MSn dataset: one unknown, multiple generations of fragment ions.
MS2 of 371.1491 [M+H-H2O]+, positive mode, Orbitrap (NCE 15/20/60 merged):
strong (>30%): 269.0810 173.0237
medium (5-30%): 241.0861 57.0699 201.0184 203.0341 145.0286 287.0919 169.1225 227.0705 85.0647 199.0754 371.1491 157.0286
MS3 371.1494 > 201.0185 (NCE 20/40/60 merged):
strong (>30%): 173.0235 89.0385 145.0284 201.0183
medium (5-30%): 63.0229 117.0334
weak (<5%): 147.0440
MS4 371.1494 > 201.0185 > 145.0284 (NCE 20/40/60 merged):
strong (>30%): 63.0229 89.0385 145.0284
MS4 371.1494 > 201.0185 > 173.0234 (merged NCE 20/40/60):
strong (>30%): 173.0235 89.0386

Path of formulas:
C21H23O6+ -(C10H18O2)-> C11H5O4+ -(C2O2)-> C9H5O2+
C21H23O6+ -(C10H18O2)-> C11H5O4+ -(CO)-> C10H5O3+
Question: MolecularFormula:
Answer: C21H24O7
Question: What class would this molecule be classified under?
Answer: Furanocoumarins
Question: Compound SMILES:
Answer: CC(C)CC(=O)OC(COc1c2occc2cc2ccc(=O)oc12)C(C)(C)O
Question: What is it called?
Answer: Heraclenol 2'-O-isovalerate
